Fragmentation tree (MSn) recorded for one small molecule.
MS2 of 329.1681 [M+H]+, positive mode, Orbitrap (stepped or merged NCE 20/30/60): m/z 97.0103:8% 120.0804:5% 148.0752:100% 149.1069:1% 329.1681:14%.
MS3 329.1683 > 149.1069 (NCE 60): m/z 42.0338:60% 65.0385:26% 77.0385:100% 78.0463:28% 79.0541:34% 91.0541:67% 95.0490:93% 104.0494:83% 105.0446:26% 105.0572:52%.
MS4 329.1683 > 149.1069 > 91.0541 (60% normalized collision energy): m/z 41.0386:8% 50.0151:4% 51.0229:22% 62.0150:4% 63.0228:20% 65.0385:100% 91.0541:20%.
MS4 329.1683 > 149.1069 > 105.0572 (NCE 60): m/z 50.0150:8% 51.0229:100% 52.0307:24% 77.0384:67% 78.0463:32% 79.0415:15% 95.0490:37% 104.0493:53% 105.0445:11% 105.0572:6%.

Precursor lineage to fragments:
C19H25N2OS+ -(C10H12OS)-> C9H13N2+ -(C2H6N2)-> C7H7+
C19H25N2OS+ -(C10H12OS)-> C9H13N2+ -(C2H6N)-> C7H7N+
{"formula": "C19H24N2OS", "smiles": "CN(C)c1ccc(C(=O)NCC2(c3cccs3)CCCC2)cc1"}
